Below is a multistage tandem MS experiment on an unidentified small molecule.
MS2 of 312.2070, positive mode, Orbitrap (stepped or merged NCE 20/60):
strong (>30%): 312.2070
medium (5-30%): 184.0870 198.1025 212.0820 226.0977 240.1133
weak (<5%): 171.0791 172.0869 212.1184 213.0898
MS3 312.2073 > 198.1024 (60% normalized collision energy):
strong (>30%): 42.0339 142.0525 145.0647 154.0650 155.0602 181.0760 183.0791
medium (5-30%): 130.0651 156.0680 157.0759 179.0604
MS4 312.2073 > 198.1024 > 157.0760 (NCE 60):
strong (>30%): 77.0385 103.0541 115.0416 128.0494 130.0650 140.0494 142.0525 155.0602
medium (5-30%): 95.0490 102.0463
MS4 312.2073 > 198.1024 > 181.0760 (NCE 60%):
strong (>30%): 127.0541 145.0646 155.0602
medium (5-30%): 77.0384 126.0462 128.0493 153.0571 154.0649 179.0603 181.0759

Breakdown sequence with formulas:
C19H26N3O+ -(C7H14O)-> C12H12N3+ -(C2H3N)-> C10H9N2+
C19H26N3O+ -(C7H14O)-> C12H12N3+ -(H3N)-> C12H9N2+
Adduct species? [M+H]+
What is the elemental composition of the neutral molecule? C19H25N3O
Propose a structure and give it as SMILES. CCCCCc1nc(N)c(C#N)c(-c2ccco2)c1CCCC
